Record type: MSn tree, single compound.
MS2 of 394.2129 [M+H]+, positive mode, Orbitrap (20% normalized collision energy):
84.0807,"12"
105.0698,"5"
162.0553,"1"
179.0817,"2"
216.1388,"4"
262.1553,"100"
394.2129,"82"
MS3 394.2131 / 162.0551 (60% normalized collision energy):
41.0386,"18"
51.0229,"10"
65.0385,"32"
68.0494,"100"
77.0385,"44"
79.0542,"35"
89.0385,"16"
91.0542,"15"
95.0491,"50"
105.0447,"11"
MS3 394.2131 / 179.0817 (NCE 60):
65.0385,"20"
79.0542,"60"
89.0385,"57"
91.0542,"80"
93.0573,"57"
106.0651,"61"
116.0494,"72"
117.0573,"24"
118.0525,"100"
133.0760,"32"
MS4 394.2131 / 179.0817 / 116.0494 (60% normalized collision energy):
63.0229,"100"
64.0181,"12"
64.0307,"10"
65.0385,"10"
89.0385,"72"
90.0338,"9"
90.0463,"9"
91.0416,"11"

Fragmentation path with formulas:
C23H28N3O3+, minus C14H20N2O gives C9H8NO2+
C23H28N3O3+, minus C14H17NO gives C9H11N2O2+, minus CH5NO2 gives C8H6N+
- MolecularFormula: C23H27N3O3
- Write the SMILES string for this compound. O=C(NC1CCN(C(=O)CCc2ccccc2)CC1)c1cc(C2CC2)[nH]c(=O)c1
